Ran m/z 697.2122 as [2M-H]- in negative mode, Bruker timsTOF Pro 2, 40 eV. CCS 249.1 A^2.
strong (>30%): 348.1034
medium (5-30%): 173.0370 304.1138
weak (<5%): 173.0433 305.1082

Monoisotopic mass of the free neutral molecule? 349.1096. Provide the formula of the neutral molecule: C16H19N3O4S. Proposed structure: CCc1nn(C)cc1S(=O)(=O)N1CC(CC(=O)O)c2ccccc21.
